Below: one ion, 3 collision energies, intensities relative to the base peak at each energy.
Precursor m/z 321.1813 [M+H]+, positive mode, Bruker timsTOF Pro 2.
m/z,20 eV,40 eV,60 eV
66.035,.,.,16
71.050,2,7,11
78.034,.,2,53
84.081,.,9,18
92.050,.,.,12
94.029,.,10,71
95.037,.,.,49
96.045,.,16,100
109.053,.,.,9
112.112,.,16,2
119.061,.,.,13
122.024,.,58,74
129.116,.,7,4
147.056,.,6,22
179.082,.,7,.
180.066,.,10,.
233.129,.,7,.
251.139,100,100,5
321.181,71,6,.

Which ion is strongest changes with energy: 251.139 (C13H19N2O3+) at the low end, 96.045 (C5H6NO+) at the high end.
{"fragments": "251.139 C13H19N2O3+; 147.056 C8H7N2O+; 122.024 C6H4NO2+; 119.061 C7H7N2+; 112.112 C7H14N+; 96.045 C5H6NO+; 95.037 C5H5NO+; 94.029 C5H4NO+", "formula": "C17H24N2O4", "smiles": "CC1(C)CN(C(=O)c2ccnc(OC3CCOC3)c2)CCCO1"}
